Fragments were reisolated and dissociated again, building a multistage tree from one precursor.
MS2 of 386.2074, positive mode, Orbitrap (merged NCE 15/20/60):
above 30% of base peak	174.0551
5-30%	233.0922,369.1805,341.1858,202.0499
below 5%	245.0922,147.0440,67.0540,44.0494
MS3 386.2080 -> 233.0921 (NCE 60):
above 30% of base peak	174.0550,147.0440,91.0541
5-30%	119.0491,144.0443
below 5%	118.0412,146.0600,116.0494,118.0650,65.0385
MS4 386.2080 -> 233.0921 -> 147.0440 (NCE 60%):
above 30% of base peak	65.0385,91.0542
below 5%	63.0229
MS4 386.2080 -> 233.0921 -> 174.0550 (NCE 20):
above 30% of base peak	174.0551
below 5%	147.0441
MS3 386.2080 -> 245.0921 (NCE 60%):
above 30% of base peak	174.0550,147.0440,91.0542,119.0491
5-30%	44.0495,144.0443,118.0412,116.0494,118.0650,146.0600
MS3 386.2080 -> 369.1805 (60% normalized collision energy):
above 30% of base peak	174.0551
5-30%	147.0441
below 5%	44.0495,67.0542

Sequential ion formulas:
C21H28N3O4+ -(C9H15NO)-> C12H13N2O3+ -(C3H6N2O)-> C9H7O2+
C21H28N3O4+ -(C9H15NO)-> C12H13N2O3+ -(C2H5NO)-> C10H8NO2+
C21H28N3O4+ -(C8H15NO)-> C13H13N2O3+
C21H28N3O4+ -(H3N)-> C21H25N2O4+
1. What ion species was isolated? [M+H]+
2. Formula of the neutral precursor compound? C21H27N3O4
3. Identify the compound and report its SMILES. Cc1ccc2c(c1)C(=O)N(CC(=O)N(CCC1CCCCC1)CC(N)=O)C2=O
